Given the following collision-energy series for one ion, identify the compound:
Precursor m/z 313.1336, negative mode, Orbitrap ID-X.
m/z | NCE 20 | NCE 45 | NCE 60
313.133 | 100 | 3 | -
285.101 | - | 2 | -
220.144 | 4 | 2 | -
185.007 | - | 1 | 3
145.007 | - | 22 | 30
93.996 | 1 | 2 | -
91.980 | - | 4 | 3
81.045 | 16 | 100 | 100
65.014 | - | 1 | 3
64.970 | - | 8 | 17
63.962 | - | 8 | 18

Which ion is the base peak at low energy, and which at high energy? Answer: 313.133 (C13H21N4O3S-) and 81.045 (C4H5N2-), respectively.
{"adduct": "[M-H]-", "fragments": "81.045 C4H5N2-", "formula": "C13H22N4O3S", "smiles": "Cn1cc(S(=O)(=O)NCC2(N3CCOCC3)CCC2)cn1"}
